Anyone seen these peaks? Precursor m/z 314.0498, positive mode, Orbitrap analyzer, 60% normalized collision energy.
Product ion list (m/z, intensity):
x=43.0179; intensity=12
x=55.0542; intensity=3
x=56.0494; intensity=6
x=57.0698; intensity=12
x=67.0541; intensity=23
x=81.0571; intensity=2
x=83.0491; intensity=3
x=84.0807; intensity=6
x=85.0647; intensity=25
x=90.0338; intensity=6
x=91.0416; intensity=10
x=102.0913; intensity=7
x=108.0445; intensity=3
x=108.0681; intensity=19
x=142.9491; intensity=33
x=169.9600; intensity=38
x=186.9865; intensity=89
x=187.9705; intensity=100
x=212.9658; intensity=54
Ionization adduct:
[M+H]+
Which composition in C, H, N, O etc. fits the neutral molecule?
C12H16BrN3O2
Write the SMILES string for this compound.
C(NC(=O)Nc1ccc(Br)c(C)n1)C1CCCO1
